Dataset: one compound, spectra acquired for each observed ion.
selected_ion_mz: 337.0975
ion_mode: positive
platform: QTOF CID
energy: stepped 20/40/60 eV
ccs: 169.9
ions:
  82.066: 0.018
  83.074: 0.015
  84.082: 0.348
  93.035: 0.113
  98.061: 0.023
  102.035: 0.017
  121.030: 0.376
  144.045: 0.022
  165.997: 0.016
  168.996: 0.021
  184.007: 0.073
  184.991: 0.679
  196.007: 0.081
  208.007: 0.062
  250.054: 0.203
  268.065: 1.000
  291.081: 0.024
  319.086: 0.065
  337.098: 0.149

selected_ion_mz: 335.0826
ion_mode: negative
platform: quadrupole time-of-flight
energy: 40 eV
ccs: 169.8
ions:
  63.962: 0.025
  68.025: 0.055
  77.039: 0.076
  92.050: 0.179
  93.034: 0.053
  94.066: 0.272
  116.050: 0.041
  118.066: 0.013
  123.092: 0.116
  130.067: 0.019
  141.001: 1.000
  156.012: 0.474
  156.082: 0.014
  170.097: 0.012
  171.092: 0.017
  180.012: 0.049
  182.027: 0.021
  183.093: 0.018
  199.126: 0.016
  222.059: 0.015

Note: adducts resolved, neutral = 336.0902 from 337.0975 as [M+H]+; 336.0899 from 335.0826 as [M-H]-.
formula	C14H16N4O4S
fragments	from the [M-H]- precursor, 156.012 C6H6NO2S-; 141.001 C6H5O2S-; 123.092 C7H11N2-; 77.039 C6H5-; 68.025 C2H2N3-
smiles	O=C(O)c1ccccc1S(=O)(=O)N1CCCC(n2ccnn2)C1
name	2-{[3-(1H-1,2,3-triazol-1-yl)piperidin-1-yl]sulfonyl}benzoic acid
